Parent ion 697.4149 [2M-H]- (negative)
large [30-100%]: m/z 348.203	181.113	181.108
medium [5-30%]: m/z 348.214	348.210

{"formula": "C17H27N5O3", "fragments": "348.203 C17H26N5O3-", "instrument": "Bruker timsTOF Pro 2", "collision_energy": "20/40/60 eV combined", "ccs": "261.9"}
